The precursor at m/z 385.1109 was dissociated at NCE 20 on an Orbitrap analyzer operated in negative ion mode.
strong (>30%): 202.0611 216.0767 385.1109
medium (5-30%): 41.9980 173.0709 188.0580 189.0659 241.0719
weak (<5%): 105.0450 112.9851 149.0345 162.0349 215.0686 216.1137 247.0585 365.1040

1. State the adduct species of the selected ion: [M-H]-
2. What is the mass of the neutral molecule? 386.1190
3. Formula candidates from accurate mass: C22H15FN4O2 (+0.7 ppm), C19H24F2O2S2 (-1.0 ppm), C13H18N6O8 (-1.1 ppm), C19H16F2N4O3 (-2.3 ppm), C19H21F3O3S (+4.7 ppm); 75 CHNOPSFCl formulas within 5 ppm
4. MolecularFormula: C19H16F2N4O3
5. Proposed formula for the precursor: C19H15F2N4O3-
6. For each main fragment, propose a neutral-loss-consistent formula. 241.0719 C12H9N4O2-, 216.0767 C11H10N3O2-, 202.0611 C10H8N3O2-, 188.0580 C10H8N2O2-, 41.9980 CNO-
7. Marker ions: 41.9980 = cyanate
8. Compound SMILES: O=C(Cn1cc(-c2nc(C3CC3)no2)ccc1=O)NCc1ccc(F)cc1F
